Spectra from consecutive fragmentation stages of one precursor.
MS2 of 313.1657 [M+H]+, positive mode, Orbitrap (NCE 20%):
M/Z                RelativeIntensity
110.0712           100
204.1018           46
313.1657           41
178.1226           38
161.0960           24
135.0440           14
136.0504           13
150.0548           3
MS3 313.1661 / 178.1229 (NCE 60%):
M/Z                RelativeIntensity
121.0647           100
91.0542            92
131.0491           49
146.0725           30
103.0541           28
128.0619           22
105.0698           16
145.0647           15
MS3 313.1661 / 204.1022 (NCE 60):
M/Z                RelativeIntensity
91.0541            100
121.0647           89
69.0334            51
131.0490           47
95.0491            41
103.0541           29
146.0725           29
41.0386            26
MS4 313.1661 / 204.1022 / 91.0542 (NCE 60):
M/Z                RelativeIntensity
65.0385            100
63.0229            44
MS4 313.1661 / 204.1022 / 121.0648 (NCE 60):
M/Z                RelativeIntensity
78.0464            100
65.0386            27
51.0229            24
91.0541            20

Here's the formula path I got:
C17H21N4O2+, minus C6H5N3O gives C11H16NO+
C17H21N4O2+, minus C5H7N3 gives C12H14NO2+, minus C5H7NO2 gives C7H7+
C17H21N4O2+, minus C5H7N3 gives C12H14NO2+, minus C4H5NO gives C8H9O+
{"formula": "C17H20N4O2", "smiles": "COc1ccc(C2CCCN2C(=O)Nc2ccnc(C)n2)cc1"}
